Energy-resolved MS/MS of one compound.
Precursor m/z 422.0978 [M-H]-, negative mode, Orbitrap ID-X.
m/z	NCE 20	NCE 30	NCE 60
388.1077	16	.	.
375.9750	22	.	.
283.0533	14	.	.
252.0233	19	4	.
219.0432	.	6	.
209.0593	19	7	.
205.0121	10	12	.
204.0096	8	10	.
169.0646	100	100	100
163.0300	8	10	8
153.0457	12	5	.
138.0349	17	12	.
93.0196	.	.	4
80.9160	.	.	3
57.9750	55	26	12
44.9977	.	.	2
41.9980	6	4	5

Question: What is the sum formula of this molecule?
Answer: C22H18FN3O3S
Question: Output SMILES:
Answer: O=C(COc1ccccc1-c1ccccc1)NNC(=S)NC(=O)c1ccc(F)cc1
